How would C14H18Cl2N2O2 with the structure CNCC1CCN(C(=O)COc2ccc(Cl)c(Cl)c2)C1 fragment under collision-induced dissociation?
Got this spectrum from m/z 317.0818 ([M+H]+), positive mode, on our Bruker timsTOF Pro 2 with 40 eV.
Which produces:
82.066/22 <C5H8N+>
83.073/46 <C5H9N+>
84.081/22 <C5H10N+>
96.081/17 <C6H10N+>
112.076/100 <C6H10NO+>
144.961/18 <C6H3Cl2+>
146.977/19 <C6H5Cl2+>
174.972/60 <C7H5Cl2O+>
Ion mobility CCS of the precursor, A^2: 162.3
